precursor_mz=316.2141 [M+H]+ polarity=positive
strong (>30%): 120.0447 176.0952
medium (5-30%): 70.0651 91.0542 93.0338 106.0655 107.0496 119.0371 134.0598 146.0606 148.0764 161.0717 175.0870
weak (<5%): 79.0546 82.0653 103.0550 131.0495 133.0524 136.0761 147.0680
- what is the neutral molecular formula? C17H25N5O
- Assign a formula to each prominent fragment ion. 176.0952 C8H10N5+; 161.0717 C9H9N2O+; 148.0764 C9H10NO+; 134.0598 C8H8NO+; 120.0447 C7H6NO+; 106.0655 C7H8N+; 93.0338 C6H5O+; 70.0651 C4H8N+
- Deduced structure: c1(N2CCN(Cc3nnc(C)n3CCC)CC2)ccccc1O
- Which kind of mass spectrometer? Bruker timsTOF Pro 2
- Collision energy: 60 eV
- Collision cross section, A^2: 175.8
